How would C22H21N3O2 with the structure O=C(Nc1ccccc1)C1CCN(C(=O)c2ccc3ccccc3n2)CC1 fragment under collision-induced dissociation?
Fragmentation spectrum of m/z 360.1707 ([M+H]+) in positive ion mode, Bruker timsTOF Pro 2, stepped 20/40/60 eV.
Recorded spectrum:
mass: 101.039 128.050 144.081 156.045 185.071 239.118 267.113 360.171
RelativeIntensity: 3 100 5 7 3 14 13 47
CCS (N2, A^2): 184.1
